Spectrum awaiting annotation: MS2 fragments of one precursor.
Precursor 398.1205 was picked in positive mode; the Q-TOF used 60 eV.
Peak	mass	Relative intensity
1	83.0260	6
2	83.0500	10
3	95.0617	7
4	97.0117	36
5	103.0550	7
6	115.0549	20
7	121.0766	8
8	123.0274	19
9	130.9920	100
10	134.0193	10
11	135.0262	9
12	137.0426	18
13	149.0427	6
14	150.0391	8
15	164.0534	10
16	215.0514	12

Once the [M+H]+ adduct is accounted for, M = 398.1205 - 1.0073 = 397.1132 Da.
How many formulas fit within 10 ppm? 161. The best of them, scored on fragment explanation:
C15H17F2N7O2S -0.1 ppm, 100%
C17H23N3O4S2 +0.6 ppm, 100%
C14H19ClF3N5O3 +0.9 ppm, 100%
C13H19F3N5O4P +1.4 ppm, 100%
C12H15F4N7O4 +2.7 ppm, 100%
While C17H23N3O4S2 and C12H15F4N7O4 explain an equal share of the peaks, the assignment goes to C17H23N3O4S2 (+0.6 ppm, RDBE 8).
Main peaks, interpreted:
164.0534 C9H10NS+, loss of C8H14N2O4S
137.0426 C8H9S+, loss of C9H15N3O4S
135.0262 C8H7S+, loss of C9H17N3O4S
130.9920 C3H3N2O2S+, loss of C14H21NO2S
123.0274 C7H7S+, loss of C10H17N3O4S
121.0766 C7H9N2+, loss of C10H15NO4S2
97.0117 C5H5S+, loss of C12H19N3O4S
95.0617 C5H7N2+, loss of C12H17NO4S2
83.0500 C5H7O+, loss of C12H17N3O3S2
Bond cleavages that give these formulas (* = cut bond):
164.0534 *CC1CN(*)CC1c1ccsc1
130.9920 *n1cc(S(*)(=O)=O)cn1
97.0117 *C(*)c1ccsc1
83.0500 *C1CCOCC1
Match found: C17H23N3O4S2 / O=S(=O)(c1cnn(C2CCOCC2)c1)N1CC(CO)C(c2ccsc2)C1
